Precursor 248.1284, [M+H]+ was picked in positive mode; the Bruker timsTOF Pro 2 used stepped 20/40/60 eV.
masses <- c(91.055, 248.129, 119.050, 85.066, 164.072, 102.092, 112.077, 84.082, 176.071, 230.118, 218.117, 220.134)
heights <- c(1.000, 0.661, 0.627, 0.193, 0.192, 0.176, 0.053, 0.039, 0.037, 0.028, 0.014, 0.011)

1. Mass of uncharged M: 247.1208
2. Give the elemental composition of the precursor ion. C14H18NO3+
3. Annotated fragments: 176.071 C10H10NO2+; 164.072 C9H10NO2+; 119.050 C8H7O+; 112.077 C6H10NO+; 102.092 C5H12NO+; 91.055 C7H7+; 85.066 C5H9O+; 84.082 C5H10N+
4. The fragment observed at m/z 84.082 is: C5H10N+
5. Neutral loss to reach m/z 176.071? C4H8O
6. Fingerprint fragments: 91.055 = benzyl/tropylium
7. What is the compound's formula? C14H17NO3
8. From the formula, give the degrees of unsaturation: 7
9. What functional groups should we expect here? amide, benzene ring
10. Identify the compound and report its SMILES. O=C(NCC1CCCO1)C1Cc2ccccc2O1
